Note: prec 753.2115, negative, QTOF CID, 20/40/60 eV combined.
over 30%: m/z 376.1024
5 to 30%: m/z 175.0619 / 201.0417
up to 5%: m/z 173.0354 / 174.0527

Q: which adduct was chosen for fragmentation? [2M-H]-
Suggest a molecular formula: C17H14F3N5O2
What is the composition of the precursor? C34H27F6N10O4-
Which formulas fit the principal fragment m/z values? 376.1024 C17H13F3N5O2-, 201.0417 C9H5N4O2-, 175.0619 C8H7N4O-
SMILES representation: Cc1ccc(NC(=O)c2cnn(-c3ccc(=O)[nH]n3)c2C)cc1C(F)(F)F
